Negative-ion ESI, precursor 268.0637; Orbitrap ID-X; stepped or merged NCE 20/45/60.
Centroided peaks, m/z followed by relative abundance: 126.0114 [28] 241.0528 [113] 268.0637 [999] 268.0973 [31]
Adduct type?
[M-H]-
Exact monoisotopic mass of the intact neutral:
269.0720
Which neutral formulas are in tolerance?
C13H16FNS2 (+0.6 ppm), C13H8FN5O (-1.2 ppm), C8H8F5N5 (+3.7 ppm), C15H12ClN3 (-3.7 ppm), C12H12FNO5 (+3.8 ppm); 12 CHNOPSFCl formulas within 5 ppm
Give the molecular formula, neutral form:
C15H12ClN3
What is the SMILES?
Clc1ccc(Nc2cccc(-c3cn[nH]c3)c2)cc1
Annotated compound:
GKI-1
